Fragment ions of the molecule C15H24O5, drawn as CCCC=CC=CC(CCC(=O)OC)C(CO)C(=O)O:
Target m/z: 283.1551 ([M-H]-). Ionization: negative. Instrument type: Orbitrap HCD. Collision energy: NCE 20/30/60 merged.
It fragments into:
mass	Abundance
41.003	30
60.993	6
73.029	51
81.034	6
95.050	3
106.042	18
135.118	20
149.097	4
163.149	9
177.128	100
189.128	93
207.139	20
221.118	5
221.154	18
253.144	3
283.154	17
